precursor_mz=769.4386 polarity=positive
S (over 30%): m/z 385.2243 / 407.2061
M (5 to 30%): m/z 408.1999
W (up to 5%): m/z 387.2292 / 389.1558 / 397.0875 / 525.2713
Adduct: [2M+H]+
Formula: C21H28N4O3
Instrument: Bruker timsTOF Pro 2
Collision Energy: 20 eV
Ccs: 272.6
